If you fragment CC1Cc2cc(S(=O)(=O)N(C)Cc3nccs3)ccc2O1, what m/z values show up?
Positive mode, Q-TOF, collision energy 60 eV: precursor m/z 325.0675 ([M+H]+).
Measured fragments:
77.039 (96, C6H5+), 79.055 (89, C6H7+), 86.007 (5, C3H4NS+), 91.055 (11, C7H7+), 93.070 (5, C7H9+), 98.007 (100, C4H4NS+), 103.055 (86, C8H7+), 105.071 (55, C8H9+), 107.050 (14, C7H7O+), 115.055 (12, C9H7+), 118.042 (7, C8H6O+), 121.066 (12, C8H9O+), 131.050 (6, C9H7O+), 133.066 (80, C9H9O+), 149.061 (36)
